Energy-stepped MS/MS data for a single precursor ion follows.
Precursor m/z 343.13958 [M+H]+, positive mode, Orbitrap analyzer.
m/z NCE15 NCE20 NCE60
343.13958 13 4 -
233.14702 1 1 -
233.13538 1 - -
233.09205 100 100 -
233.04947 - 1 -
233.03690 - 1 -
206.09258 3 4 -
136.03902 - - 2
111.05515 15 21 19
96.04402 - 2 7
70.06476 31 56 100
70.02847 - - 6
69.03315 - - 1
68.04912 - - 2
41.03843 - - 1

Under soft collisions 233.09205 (C12H13N2O3+) leads; under hard collisions 70.06476 (C4H8N+) leads.
Fragments: 233.09205 C12H13N2O3+, 111.05515 C5H7N2O+, 70.06476 C4H8N+
Formula: C17H18N4O4
Smiles: Cc1nccc(OC2CCN(C(=O)Nc3ccc4c(c3)OCO4)C2)n1
